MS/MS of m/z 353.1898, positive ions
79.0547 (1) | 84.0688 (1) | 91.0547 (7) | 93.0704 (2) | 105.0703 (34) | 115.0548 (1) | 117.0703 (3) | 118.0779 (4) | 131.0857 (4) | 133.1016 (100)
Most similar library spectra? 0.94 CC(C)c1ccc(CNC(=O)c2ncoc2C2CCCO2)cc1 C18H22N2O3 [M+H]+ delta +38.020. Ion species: [M+H]+. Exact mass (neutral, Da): 352.1821. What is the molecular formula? C18H28N2O3S. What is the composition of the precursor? C18H29N2O3S+. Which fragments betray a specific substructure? 91.0547 = benzyl/tropylium. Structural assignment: CC(C)c1ccc(CN2CCN(C3CS(=O)(=O)CC3O)CC2)cc1. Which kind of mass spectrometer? Bruker timsTOF Pro 2. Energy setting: 40 eV. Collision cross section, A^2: 191.2.
